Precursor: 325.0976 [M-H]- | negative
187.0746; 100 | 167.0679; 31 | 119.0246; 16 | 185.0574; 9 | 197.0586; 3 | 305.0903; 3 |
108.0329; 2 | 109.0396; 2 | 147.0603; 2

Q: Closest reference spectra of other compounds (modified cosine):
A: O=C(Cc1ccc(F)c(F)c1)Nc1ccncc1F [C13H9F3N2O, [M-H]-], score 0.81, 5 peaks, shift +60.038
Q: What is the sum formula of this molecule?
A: C16H14F4N2O
Q: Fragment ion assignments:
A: 185.0574 C10H8F3-; 167.0679 C10H9F2-; 119.0246 C6H3N2O-
Q: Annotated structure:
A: CC(C)(C(=O)Nc1ccncc1F)c1cccc(C(F)(F)F)c1
Q: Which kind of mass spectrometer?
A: Bruker timsTOF Pro 2
Q: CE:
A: 40 eV
Q: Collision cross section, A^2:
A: 172.4
